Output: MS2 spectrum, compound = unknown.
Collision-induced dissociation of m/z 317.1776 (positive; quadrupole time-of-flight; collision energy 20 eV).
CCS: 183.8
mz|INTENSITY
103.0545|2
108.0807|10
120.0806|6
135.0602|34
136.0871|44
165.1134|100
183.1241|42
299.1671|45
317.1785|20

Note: [M+H]+ assumed; M = 317.1776 - 1.0073 = 316.1703 Da.
Formula: C17H21FN4O, +1.2 ppm, RDBE 9 (one of 26 candidates at 10 ppm).
Breaking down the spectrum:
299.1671 C17H20FN4+, loss of water (H2O)
183.1241 C8H15N4O+, loss of C9H7F
165.1134 C8H13N4+, loss of C9H9FO
136.0871 C7H10N3+, loss of C10H12FNO
135.0602 C9H8F+, loss of C8H14N4O
Fragments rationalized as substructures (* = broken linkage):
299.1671 *C1(Cc2cn(C3CCc4c(F)cccc43)nn2)CCNCC1
183.1241 *n1cc(CC2(O)CCNCC2)nn1
165.1134 *n1cc(CC2(*)CCNCC2)nn1
135.0602 *C1CCc2c(F)cccc21
The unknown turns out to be 4-({1-[(1S)-4-fluoro-2,3-dihydro-1H-inden-1-yl]-1H-1,2,3-triazol-4-yl}methyl)piperidin-4-ol; its formula is C17H21FN4O and its SMILES is C1CNCCC1(O)Cc1cn(C2CCc3c(F)cccc32)nn1.
Caveat: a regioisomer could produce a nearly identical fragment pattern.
